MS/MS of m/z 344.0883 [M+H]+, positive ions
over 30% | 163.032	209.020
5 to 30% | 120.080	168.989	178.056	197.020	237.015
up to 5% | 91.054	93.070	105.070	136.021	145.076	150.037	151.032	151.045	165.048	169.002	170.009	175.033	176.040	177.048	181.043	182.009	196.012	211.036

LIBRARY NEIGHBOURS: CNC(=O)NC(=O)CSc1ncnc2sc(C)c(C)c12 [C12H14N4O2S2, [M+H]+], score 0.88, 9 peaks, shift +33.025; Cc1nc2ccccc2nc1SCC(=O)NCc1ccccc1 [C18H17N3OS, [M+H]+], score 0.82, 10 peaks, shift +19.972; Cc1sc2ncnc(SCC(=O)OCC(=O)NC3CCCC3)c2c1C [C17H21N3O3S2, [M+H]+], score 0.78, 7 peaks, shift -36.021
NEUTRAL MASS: 343.0813
CANDIDATE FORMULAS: C17H17N3OS2 (-0.8 ppm), C10H14F4N5O2P (-3.2 ppm), C25H10FN (+3.8 ppm); 45 CHNOPSFCl formulas within 5 ppm
FORMULA: C17H17N3OS2
FRAGMENTS: 237.015 C10H9N2OS2+, 209.020 C9H9N2S2+, 197.020 C8H9N2S2+, 163.032 C8H7N2S+, 120.080 C8H10N+
SMILES: O=C(CSc1ncnc2sc(C)c(C)c12)Nc1ccccc1C
INSTRUMENT: Orbitrap ID-X
COLLISION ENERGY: 60% (normalized)
